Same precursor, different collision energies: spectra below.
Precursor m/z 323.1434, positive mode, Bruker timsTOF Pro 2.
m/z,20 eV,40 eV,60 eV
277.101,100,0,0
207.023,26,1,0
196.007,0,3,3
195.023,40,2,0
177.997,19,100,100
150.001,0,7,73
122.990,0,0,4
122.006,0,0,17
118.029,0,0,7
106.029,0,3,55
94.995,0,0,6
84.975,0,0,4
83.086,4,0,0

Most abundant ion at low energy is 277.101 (C14H17N2O2S+); at high energy it is 177.997 (C8H4NO2S+).
ADDUCT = [M+H]+
FRAGMENTS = 277.101 C14H17N2O2S+; 207.023 C9H7N2O2S+; 177.997 C8H4NO2S+; 150.001 C7H4NOS+; 122.006 C6H4NS+
FORMULA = C16H22N2O3S
SMILES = CCOC(CCNC(=O)c1csc(-c2ccoc2)n1)C(C)C
